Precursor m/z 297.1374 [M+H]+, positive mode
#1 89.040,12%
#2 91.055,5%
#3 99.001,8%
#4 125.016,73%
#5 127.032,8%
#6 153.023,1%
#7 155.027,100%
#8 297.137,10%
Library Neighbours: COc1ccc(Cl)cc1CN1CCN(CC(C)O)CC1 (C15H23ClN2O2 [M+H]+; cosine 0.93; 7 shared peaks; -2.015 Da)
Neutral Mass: 296.1292
Formula: C15H21ClN2O2
Fragments: 155.027 C8H8ClO+, 127.032 C7H8Cl+, 125.016 C7H6Cl+, 99.001 C5H4Cl+, 89.040 C7H5+
Diagnostic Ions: 125.016 = chlorobenzyl; 91.055 = benzyl/tropylium
Groups: amide, methoxy, secondary amine, benzene ring, piperidine, aryl chloride
Name: 1-(4-{[(2-chloro-6-methoxyphenyl)methyl]amino}piperidin-1-yl)ethan-1-one
Smiles: COc1cccc(Cl)c1CNC1CCN(C(C)=O)CC1
Instrument: Bruker timsTOF Pro 2
Collision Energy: stepped 20/40/60 eV
Ccs: 165.6
